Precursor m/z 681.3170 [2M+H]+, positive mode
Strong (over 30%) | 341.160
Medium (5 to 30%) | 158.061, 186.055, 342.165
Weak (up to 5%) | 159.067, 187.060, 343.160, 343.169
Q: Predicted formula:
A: C18H20N4O3
Q: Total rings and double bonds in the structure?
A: 11
Q: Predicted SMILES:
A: c1c(C(=O)N2CCC3C(C2)NC(=O)N3C)nc(OC)c2ccccc12
Q: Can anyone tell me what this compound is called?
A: (3aR,7aS)-5-(1-methoxyisoquinoline-3-carbonyl)-1-methyl-octahydro-1H-imidazo[4,5-c]pyridin-2-one
Q: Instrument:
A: Bruker timsTOF Pro 2
Q: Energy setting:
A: 20/40/60 eV combined
Q: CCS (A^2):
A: 263.4
